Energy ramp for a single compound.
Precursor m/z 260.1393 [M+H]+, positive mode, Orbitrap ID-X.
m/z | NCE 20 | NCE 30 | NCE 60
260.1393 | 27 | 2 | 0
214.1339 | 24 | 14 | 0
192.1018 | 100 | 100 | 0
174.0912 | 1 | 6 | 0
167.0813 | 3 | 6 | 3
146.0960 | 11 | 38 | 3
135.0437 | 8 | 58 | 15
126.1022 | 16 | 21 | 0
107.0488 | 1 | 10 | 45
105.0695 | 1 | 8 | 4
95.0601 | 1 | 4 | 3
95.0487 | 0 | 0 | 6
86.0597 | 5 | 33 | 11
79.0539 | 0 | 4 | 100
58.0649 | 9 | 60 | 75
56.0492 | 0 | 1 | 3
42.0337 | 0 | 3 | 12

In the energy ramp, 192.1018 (C11H14NO2+) starts as the base peak and 79.0539 (C6H7+) ends as it.
Formula: C14H17N3O2
Smiles: CN(CCn1cccn1)C(C(=O)O)c1ccccc1
